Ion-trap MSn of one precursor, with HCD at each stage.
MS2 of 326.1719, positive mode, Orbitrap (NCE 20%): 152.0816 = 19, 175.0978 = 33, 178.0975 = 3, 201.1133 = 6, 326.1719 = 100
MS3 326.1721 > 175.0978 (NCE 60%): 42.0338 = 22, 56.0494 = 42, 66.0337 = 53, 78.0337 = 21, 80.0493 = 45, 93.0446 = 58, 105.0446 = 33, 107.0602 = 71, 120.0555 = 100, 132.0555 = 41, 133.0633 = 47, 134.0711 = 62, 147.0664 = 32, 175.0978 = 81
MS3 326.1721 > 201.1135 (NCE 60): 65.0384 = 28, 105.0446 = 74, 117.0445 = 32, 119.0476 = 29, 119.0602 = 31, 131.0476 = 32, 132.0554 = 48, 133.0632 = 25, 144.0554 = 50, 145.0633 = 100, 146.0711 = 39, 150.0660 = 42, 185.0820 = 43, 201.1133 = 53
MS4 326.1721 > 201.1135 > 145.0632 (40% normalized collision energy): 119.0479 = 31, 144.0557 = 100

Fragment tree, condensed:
C16H20N7O+ -(C7H9N3O)-> C9H11N4+
C16H20N7O+ -(C5H7N3O)-> C11H13N4+ -(C3H6N)-> C8H7N3+
Which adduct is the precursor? [M+H]+. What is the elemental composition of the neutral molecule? C16H19N7O. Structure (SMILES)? COc1ccnc(N2CCN(c3nccn4nc(C)cc34)CC2)n1.
